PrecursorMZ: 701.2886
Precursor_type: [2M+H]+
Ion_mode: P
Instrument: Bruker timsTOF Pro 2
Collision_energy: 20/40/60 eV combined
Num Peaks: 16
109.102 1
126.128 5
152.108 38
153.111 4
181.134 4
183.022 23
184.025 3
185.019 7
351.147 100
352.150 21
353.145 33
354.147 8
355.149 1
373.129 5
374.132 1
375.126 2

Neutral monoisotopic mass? 350.1397. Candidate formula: C18H23ClN2O3. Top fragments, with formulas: 351.147 C18H24ClN2O3+, 183.022 C9H8ClO2+, 152.108 C9H14NO+. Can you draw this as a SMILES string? O=C(NCc1cc(Cl)c2c(c1)OCCO2)N1CCC2(CCCC2)C1.
